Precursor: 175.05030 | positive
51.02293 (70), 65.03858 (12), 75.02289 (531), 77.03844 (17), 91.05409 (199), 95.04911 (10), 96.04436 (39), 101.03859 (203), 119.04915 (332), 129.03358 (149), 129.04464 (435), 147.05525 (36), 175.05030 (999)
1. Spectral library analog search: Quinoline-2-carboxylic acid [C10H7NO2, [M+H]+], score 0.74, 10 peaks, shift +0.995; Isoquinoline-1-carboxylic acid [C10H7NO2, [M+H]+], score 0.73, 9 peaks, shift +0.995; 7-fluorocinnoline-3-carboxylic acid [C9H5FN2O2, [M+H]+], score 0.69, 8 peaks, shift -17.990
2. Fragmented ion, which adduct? [M+H]+
3. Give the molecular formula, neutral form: C9H6N2O2
4. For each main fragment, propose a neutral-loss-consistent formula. 147.05525 C8H7N2O+, 129.04464 C8H5N2+
5. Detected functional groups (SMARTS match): carboxylic acid, benzene ring
6. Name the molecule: cinnoline-3-carboxylic acid
7. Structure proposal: O=C(O)c1cc2ccccc2nn1
8. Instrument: Orbitrap ID-X
9. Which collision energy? merged NCE 20/45/60
